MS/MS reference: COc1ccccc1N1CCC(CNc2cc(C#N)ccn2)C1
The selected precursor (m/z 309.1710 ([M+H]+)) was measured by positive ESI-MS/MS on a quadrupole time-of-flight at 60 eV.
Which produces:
{"peaks": [[76.0185, 13, "C5H2N+"], [77.0388, 15, "C6H5+"], [103.0297, 100, "C6H3N2+"], [105.0455, 31, "C6H5N2+"], [120.0451, 95, "C7H6NO+"], [121.0524, 53], [132.0563, 70, "C7H6N3+"], [134.0605, 18, "C8H8NO+"], [136.0768, 11, "C8H10NO+"], [144.0561, 86, "C8H6N3+"], [158.0719, 31, "C9H8N3+"], [160.0762, 12, "C10H10NO+"], [172.0757, 14, "C11H10NO+"], [174.0915, 18, "C11H12NO+"]]}
